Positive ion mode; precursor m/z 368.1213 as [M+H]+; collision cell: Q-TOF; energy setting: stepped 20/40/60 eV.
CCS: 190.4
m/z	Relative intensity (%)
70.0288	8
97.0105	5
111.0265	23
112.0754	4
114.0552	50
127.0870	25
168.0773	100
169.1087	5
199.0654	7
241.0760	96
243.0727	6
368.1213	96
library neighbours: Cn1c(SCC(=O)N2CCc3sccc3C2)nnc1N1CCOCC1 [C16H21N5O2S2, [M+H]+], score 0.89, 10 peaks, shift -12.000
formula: C15H21N5O2S2
fragments: 241.0760 C9H13N4O2S+; 111.0265 C6H7S+; 70.0288 C3H4NO+
groups: amide; thioether; morpholine; thiophene
smiles: C(CNC(=O)CSc1nnc(N2CCOCC2)n1C)c1cccs1
